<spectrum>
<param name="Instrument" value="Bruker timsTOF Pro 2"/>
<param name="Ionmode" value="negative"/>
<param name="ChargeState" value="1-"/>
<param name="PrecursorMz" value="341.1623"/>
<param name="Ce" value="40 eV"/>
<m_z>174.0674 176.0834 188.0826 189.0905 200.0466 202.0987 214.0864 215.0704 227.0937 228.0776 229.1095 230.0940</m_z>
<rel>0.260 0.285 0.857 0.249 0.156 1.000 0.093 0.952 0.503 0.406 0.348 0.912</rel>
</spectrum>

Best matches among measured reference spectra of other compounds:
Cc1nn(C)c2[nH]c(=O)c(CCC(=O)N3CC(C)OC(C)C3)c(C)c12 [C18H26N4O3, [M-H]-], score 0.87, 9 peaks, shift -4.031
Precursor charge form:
[M-H]-
What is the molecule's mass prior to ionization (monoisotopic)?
342.1692
Formula:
C18H22N4O3
For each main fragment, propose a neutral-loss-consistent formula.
230.0940 C12H12N3O2-, 228.0776 C12H10N3O2-, 227.0937 C12H11N4O-, 202.0987 C11H12N3O-, 188.0826 C10H10N3O-
RDB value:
10
What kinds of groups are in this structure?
amide, pyridine, furan, pyrazole
Translate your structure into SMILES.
Cc1nn(C)c2[nH]c(=O)c(CCC(=O)NCCc3ccco3)c(C)c12
